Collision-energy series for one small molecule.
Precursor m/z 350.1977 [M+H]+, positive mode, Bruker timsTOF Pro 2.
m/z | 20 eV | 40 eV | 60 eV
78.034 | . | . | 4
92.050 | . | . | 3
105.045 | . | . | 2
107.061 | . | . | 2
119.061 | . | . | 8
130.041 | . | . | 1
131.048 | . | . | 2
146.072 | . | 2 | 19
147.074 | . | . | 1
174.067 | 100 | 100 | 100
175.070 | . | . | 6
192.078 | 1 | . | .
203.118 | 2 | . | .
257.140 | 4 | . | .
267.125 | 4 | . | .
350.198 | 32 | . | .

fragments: 174.067 C9H8N3O+; 146.072 C8H8N3+
formula: C20H23N5O
smiles: Cc1cc(C)n2ncc(C(=O)N3CCCC(Nc4ccccc4)C3)c2n1
